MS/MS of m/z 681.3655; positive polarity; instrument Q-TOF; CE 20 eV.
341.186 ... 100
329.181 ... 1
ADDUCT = [2M+H]+
NEUTRAL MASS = 340.1787
FORMULA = C20H24N2O3
FRAGMENTS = 341.186 C20H25N2O3+
